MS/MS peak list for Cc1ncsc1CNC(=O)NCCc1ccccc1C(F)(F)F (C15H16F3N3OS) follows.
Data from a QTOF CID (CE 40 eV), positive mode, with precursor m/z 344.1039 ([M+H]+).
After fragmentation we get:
BEGIN PEAKS
95.0606=2
100.0218=6
102.0370=3
112.0219=11
113.0296=8
150.0718=5
155.0279=100
157.0240=5
344.1029=2
END PEAKS
CCS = 173.2
